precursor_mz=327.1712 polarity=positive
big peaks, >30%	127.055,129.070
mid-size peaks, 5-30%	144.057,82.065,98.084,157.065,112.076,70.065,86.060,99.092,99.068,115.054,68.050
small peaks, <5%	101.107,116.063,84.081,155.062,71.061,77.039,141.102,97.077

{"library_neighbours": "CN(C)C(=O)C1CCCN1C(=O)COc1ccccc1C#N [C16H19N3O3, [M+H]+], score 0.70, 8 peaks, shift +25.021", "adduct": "[M+H]+", "candidate_formulas": "C13H28Cl2N4O (-0.3 ppm), C19H22N2O3 (+2.7 ppm), C16H26N2O3S (-7.6 ppm), C16H23F5O (-9.1 ppm); 40 CHNOPSFCl formulas within 10 ppm", "formula": "C19H22N2O3", "fragments": "144.057 C10H8O+; 129.070 C10H9+; 127.055 C10H7+", "groups": "amide; benzene ring", "smiles": "O=C(COc1ccc2ccccc2c1)N1CCCN(C(C)=O)CC1", "instrument": "Bruker timsTOF Pro 2", "collision_energy": "60 eV", "ccs": "166.6"}
